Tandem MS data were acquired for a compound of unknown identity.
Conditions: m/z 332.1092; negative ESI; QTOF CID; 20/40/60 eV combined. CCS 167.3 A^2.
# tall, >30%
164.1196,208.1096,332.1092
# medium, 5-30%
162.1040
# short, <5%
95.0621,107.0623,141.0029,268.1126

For [M-H]- the neutral molecule weighs 332.1092 + 1.0073 = 333.1165.
66 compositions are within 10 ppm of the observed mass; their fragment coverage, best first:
C11H14F3N7O2 +1.1 ppm, 100%
C13H20FN3O4S +1.9 ppm, 100%
C12H19N3O8 -2.2 ppm, 100%
C8H15F4N7O3 -2.3 ppm, 100%
The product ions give C13H20FN3O4S and C12H19N3O8 the same support; formula: C13H20FN3O4S (+1.9 ppm, RDBE 5).
Diagnostic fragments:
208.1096 C10H14N3O2-, loss of C3H5FO2S
164.1196 C9H14N3-, loss of C4H5FO4S
162.1040 C9H12N3-, loss of C4H7FO4S
Product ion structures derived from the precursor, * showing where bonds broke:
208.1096 *N1CCCC(c2nc(C)c(C(=O)O)[nH]2)C1
164.1196 *c1[nH]c(C2CCCN(*)C2)nc1C
162.1040 *c1[nH]c(C2CCCN(*)C2)nc1C
We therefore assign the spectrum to C(F)CCS(=O)(=O)N1CCCC(c2nc(C)c(C(=O)O)[nH]2)C1, a compound of formula C13H20FN3O4S.
